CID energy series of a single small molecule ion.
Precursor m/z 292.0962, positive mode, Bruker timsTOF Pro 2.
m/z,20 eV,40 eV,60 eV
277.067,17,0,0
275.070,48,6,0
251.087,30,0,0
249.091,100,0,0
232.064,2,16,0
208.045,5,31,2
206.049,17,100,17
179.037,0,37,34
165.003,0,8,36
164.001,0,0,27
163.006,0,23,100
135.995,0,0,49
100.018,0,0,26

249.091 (C12H14ClN4+) dominates at low energy and 163.006 (C8H4ClN2+) at high energy.
In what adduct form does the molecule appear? [M+H]+. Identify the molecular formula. C13H14ClN5O. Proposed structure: N1(c2cnc3cc(Cl)ccc3n2)CCN(C(N)=O)CC1.
